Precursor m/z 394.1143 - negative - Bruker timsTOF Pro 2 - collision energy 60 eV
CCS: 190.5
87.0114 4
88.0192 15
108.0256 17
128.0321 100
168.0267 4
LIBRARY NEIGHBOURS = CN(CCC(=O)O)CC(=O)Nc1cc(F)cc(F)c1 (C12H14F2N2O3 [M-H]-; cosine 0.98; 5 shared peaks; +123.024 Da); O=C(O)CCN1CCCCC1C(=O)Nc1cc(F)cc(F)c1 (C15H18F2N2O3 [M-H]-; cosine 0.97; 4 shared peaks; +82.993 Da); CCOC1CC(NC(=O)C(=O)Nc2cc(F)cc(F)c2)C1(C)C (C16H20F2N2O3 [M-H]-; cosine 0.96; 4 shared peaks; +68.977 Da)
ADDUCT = [M-H]-
CANDIDATE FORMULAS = C10H23ClFN5O8 (-0.9 ppm), C19H20ClF2N3O2 (+0.9 ppm), C14H20F3N5O3S (-5.9 ppm), C13H25Cl2F2N3O4 (+6.5 ppm); 142 CHNOPSFCl formulas within 10 ppm
FORMULA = C19H20ClF2N3O2
SMILES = O=C(CN(C)CC(=O)NCCc1ccc(Cl)cc1)Nc1cc(F)cc(F)c1
NAME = N-[2-(4-chlorophenyl)ethyl]-2-({[(3,5-difluorophenyl)carbamoyl]methyl}(methyl)amino)acetamide
